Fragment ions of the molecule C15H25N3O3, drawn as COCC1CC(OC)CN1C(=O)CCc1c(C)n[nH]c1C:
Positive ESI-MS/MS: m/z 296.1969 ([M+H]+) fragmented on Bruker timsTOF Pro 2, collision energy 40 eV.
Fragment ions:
68.0501:2% "C4H6N+"
80.0501:5% "C5H6N+"
82.0658:28% "C5H8N+"
109.0765:100% "C6H9N2+"
114.0918:57% "C6H12NO+"
146.1180:11% "C7H16NO2+"
151.0872:2% "C8H11N2O+"
156.1022:14% "C8H14NO2+"
CCS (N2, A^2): 165.2
